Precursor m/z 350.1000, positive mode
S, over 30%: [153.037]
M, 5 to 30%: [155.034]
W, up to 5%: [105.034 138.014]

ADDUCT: [M+H]+
NEUTRAL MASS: 349.0919
FORMULA: C16H19N3O2S2
FRAGMENTS: 153.037 C8H9OS+
GROUPS: amide; pyrrolidine; thiophene; thiazole
SMILES: CCc1sc(C(=O)N2CCCC2C(=O)Nc2nccs2)cc1C
INSTRUMENT: Bruker timsTOF Pro 2
COLLISION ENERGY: 40 eV
CCS: 183.7
